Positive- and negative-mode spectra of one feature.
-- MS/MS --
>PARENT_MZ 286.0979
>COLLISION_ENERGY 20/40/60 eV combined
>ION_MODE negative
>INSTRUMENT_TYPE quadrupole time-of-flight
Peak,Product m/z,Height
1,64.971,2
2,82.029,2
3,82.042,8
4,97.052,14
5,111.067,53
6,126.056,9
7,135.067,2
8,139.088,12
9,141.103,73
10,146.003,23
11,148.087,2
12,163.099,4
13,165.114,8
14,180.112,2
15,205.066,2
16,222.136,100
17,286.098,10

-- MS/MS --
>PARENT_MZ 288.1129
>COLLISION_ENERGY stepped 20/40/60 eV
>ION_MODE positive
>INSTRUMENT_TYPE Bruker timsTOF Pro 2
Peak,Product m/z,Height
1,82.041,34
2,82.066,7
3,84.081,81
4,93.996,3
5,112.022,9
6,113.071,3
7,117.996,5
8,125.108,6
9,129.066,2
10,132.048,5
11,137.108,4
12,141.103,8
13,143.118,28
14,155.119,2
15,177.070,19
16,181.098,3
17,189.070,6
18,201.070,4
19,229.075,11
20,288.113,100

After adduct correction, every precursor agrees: 287.1052 from 286.0979 as [M-H]-, 287.1056 from 288.1129 as [M+H]+.
1. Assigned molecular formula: C10H17N5O3S
2. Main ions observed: from the [M-H]- precursor, 146.003 C3H4N3O2S-; 141.103 C7H13N2O-; 139.088 C7H11N2O-; 82.042 C3H4N3-
3. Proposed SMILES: CNC(=O)C1CCCCN1S(=O)(=O)c1cnnn1C
